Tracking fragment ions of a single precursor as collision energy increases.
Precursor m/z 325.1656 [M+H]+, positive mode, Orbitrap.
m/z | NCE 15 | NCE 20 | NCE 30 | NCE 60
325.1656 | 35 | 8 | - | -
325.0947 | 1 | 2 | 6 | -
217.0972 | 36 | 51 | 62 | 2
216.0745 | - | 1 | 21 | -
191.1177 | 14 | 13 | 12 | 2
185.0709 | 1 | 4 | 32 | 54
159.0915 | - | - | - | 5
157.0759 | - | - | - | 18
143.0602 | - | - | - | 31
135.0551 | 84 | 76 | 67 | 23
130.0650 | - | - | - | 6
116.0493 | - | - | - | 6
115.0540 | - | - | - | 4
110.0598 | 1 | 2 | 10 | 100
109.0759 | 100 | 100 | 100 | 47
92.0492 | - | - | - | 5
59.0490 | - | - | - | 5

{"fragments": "217.0972 C12H13N2O2+; 191.1177 C11H15N2O+; 185.0709 C11H9N2O+; 157.0759 C10H9N2+; 143.0602 C9H7N2+; 135.0551 C7H7N2O+; 109.0759 C6H9N2+", "formula": "C18H20N4O2", "smiles": "COCCn1cc(NC(=O)NCc2ccccn2)c2ccccc21"}
